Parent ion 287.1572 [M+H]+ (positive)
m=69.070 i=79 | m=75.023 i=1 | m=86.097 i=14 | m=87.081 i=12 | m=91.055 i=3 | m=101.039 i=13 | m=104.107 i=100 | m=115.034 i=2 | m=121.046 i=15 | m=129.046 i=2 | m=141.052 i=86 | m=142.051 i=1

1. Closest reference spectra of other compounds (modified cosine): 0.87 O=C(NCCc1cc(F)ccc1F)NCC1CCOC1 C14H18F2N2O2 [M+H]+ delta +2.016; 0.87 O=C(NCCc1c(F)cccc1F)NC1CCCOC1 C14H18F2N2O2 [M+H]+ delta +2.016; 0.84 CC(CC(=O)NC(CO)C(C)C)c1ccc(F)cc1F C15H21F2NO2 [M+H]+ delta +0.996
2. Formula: C14H20F2N2O2
3. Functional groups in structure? alcohol; urea; benzene ring; aryl fluoride
4. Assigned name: 1-[2-(2,3-difluorophenyl)ethyl]-3-[(2S)-1-hydroxy-3-methylbutan-2-yl]urea
5. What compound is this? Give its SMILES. CC(C)C(CO)NC(=O)NCCc1cccc(F)c1F
6. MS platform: Bruker timsTOF Pro 2
7. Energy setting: 40 eV
8. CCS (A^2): 160.5
